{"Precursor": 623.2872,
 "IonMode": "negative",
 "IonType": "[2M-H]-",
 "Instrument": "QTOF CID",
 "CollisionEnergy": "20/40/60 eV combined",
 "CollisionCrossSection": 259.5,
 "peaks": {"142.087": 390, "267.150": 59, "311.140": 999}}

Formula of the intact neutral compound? C18H20N2O3. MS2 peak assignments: 311.140 C18H19N2O3-, 267.150 C17H19N2O-, 142.087 C7H12NO2-. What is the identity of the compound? (3S,4S)-3,4-dimethyl-1-(4-phenyl-1H-pyrrole-3-carbonyl)pyrrolidine-3-carboxylic acid. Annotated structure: CC1CN(C(=O)c2c[nH]cc2-c2ccccc2)CC1(C)C(=O)O.
